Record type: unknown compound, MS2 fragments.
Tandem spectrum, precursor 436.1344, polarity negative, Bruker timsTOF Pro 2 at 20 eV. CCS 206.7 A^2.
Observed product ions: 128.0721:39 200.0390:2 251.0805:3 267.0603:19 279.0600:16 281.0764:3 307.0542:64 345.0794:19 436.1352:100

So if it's [M-H]-, the molecule itself is 436.1344 + 1.0073 = 437.1417 Da.
Against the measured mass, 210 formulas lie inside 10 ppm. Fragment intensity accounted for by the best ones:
C16H23N9O2S2 +0.1 ppm, 100%
C21H17F2N7O2 +1.1 ppm, 100%
C23H23N3O4S +1.7 ppm, 100%
The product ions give C23H23N3O4S and C16H23N9O2S2 the same support; formula: C23H23N3O4S (+1.7 ppm, RDBE 14).
Explained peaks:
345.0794 C16H15N3O4S-, loss of C7H7
307.0542 C17H11N2O2S-, loss of C6H11NO2
279.0600 C16H11N2OS-, loss of C7H11NO3
267.0603 C15H11N2OS-, loss of C8H11NO3
128.0721 C6H10NO2-, loss of C17H12N2O2S
Substructures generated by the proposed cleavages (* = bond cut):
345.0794 *n1c(SCC(=O)N2CCC(C(=O)O)CC2)nc2ccccc2c1=O
307.0542 *C(=O)CSc1nc2ccccc2c(=O)n1Cc1ccccc1
279.0600 *CSc1nc2ccccc2c(=O)n1Cc1ccccc1
267.0603 *Sc1nc2ccccc2c(=O)n1Cc1ccccc1
Result: 1-{2-[(3-benzyl-4-oxo-3,4-dihydroquinazolin-2-yl)sulfanyl]acetyl}piperidine-4-carboxylic acid | C23H23N3O4S | O=C(O)C1CCN(C(=O)CSc2nc3ccccc3c(=O)n2Cc2ccccc2)CC1
